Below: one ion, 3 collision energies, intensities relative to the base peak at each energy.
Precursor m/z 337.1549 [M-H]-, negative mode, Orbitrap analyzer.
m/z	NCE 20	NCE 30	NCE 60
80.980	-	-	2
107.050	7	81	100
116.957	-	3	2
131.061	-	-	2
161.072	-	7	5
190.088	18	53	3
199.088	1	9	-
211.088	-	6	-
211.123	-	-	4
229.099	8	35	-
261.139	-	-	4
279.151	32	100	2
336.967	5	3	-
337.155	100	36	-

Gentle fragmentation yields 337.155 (C20H21N2O3-) as the main ion, while stronger fragmentation makes 107.050 (C7H7O-) the main ion.
Formula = C20H22N2O3
Smiles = Cc1cccc(OCC(=O)Nc2cccc(NC(=O)C3CC3)c2C)c1
